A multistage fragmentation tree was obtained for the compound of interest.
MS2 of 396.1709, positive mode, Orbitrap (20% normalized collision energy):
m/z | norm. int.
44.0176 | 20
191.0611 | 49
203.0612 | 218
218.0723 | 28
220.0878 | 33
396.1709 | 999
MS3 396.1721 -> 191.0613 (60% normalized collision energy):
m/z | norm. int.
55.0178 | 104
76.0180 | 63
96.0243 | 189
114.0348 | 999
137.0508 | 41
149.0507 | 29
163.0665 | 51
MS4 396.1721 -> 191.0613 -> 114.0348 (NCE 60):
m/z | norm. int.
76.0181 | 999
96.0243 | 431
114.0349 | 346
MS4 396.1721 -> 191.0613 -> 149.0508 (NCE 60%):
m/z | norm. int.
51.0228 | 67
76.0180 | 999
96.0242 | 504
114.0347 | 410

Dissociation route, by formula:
C22H23FN3O3+ -(C12H15NO2)-> C10H8FN2O+ -(C2H2O)-> C8H6FN2+
- Ionization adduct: [M+H]+
- Provide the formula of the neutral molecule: C22H22FN3O3
- Compound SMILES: C1c2c(nc3ccc(F)cn3c2=O)CCN1C(=O)COc1ccc(C(C)C)cc1
